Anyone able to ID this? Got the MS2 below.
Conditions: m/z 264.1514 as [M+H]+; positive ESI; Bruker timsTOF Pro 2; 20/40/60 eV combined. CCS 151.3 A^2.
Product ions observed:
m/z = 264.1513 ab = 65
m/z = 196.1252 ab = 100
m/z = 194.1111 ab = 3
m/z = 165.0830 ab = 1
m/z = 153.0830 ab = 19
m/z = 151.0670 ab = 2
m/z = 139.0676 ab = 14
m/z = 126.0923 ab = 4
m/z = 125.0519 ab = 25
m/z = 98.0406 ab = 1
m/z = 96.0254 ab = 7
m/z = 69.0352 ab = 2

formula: C14H18FN3O
smiles: O=C(C1CC1)N1CCCN(c2cccc(F)n2)CC1
